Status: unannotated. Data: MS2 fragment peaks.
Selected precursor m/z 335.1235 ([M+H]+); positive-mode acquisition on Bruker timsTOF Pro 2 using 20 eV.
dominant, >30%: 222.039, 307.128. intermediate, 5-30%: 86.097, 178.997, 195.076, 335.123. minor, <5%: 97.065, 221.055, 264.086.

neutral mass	334.1151
precursor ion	C17H20FN2O2S+
neutral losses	CO (carbon monoxide) to 307.128
formula	C17H19FN2O2S
rdbe	9
smiles	c1cc2sc(C(=O)N3CCNC(=O)C3(C)CCC)cc2cc1F
name	4-(5-fluoro-1-benzothiophene-2-carbonyl)-3-methyl-3-propylpiperazin-2-one
